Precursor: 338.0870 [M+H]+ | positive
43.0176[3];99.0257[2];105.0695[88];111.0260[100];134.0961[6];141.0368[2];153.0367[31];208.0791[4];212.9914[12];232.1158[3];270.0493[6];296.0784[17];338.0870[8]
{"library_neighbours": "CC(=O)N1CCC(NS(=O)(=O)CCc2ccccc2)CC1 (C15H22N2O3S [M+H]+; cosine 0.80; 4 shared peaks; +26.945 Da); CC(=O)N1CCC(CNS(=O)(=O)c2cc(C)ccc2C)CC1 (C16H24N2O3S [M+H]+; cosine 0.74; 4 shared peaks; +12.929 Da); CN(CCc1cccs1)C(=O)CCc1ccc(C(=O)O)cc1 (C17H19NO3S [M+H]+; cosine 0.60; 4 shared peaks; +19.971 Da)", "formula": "C16H19NO3S2", "smiles": "CC(=O)c1ccc(CCNS(=O)(=O)CCc2ccccc2)s1", "instrument": "Orbitrap ID-X", "collision_energy": "20% (normalized)"}
